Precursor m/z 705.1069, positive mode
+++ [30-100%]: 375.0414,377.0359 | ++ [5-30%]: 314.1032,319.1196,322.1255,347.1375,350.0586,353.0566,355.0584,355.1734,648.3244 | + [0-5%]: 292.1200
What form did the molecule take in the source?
[2M+H]+
Best-fit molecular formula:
C15H14Cl2N4O2
Ion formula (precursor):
C30H29Cl4N8O4+
Give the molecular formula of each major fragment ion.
353.0566 C15H15Cl2N4O2+
Index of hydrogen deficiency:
10
Which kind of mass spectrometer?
Bruker timsTOF Pro 2
Collision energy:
20 eV
Collision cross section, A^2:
243.8
